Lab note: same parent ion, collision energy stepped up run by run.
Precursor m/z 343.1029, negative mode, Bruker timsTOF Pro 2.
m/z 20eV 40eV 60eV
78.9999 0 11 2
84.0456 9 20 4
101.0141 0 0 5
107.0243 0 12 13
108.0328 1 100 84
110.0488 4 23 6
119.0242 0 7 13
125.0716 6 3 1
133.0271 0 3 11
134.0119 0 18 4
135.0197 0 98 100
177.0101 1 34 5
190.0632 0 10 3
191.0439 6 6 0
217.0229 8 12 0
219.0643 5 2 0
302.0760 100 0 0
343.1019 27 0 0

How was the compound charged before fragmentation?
[M-H]-
Write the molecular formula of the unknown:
C14H15F3N4O3
Connectivity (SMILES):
Cc1noc(C)c1N(C)C(=O)Nc1ccc(OCC(F)(F)F)nc1
Name:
3-(3,5-dimethyl-1,2-oxazol-4-yl)-3-methyl-1-[6-(2,2,2-trifluoroethoxy)pyridin-3-yl]urea
